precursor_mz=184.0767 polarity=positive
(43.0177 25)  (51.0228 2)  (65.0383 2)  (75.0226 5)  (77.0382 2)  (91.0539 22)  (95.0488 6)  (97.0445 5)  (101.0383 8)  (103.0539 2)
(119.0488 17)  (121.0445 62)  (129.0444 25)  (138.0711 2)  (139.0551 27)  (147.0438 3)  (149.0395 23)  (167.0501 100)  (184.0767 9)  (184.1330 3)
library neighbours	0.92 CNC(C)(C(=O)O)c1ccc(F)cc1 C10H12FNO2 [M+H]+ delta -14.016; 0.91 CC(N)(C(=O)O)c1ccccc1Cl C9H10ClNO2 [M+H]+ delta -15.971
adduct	[M+H]+
formula	C9H10FNO2
fragments	167.0501 C9H8FO2+, 149.0395 C9H6FO+, 139.0551 C8H8FO+, 121.0445 C8H6F+, 119.0488 C8H7O+, 101.0383 C8H5+, 75.0226 C6H3+, 43.0177 C2H3O+
groups	carboxylic acid; primary amine; benzene ring; aryl fluoride
smiles	CC(N)(C(=O)O)c1ccccc1F
name	2-amino-2-(2-fluorophenyl)propanoic Acid
instrument	Orbitrap ID-X
collision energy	stepped or merged NCE 15/20/60
